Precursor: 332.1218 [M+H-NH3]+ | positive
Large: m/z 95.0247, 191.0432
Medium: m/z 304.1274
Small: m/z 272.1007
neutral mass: 348.1409
formula: C14H19F3N4O3
fragments: 304.1274 C13H17F3N3O2+; 191.0432 C7H6F3N2O+
smiles: COCC1(C(N)=O)CCCN1C(=O)c1cnn(CCC(F)(F)F)c1
instrument: Bruker timsTOF Pro 2
collision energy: 20/40/60 eV combined
ccs: 176.2
